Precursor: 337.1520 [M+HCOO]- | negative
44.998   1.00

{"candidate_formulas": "C14H20N4O3 (+0.9 ppm), C9H21ClN8O (+3.8 ppm), C8H21N8O2P (+4.4 ppm), C12H25N2O4P (-4.8 ppm); 7 CHNOPSFCl formulas within 5 ppm", "formula": "C14H20N4O3", "smiles": "CCNC(=O)N1CCN(C(=O)c2ccn(C)c(=O)c2)CC1", "instrument": "Orbitrap ID-X", "collision_energy": "60% (normalized)"}
